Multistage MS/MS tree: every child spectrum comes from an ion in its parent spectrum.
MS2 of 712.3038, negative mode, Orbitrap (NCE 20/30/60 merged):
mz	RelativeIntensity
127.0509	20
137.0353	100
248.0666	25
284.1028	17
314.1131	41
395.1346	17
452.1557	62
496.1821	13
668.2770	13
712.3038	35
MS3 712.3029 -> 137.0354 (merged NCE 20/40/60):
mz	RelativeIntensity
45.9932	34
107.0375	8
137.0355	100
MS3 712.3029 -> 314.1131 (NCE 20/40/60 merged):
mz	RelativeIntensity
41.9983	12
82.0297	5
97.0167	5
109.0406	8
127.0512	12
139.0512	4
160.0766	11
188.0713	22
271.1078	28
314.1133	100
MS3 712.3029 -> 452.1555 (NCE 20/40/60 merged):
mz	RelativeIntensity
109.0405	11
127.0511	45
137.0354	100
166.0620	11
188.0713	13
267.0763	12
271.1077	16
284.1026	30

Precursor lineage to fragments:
C32H42N9O10- -(C26H37N7O8)-> C6H5N2O2-
{"adduct": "[M-H]-", "formula": "C32H43N9O10", "name": "RETF", "smiles": "O=C(O)CCC(NC(=O)C(CCCN=C(N)N)NC(C)=O)C(=O)NC(C(=O)NC(Cc1ccccc1)C(=O)Nc1ccc([N+](=O)[O-])cc1)C(C)O"}
